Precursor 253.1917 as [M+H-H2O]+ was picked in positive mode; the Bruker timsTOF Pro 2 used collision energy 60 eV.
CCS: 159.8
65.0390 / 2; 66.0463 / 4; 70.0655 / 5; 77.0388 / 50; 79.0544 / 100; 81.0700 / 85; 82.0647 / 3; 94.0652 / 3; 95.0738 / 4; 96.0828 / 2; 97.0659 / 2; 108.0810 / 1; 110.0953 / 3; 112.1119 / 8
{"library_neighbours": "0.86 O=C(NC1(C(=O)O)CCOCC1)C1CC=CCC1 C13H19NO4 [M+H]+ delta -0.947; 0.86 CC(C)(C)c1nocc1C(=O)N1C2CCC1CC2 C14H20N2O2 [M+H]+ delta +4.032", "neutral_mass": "270.1943", "formula": "C14H26N2O3", "rdbe": "3", "groups": "alcohol; urea", "smiles": "CN(CC1(O)CCCC1)C(=O)NC1CCCOCC1"}
